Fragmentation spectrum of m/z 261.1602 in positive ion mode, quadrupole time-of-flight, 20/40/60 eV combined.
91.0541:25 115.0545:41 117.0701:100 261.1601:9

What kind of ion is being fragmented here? [M+H]+. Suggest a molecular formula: C15H20N2O2. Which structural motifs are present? amide, alcohol, tertiary amine, benzene ring, piperidine. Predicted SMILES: C(=CCN1CCCC(O)(C(N)=O)C1)c1ccccc1.
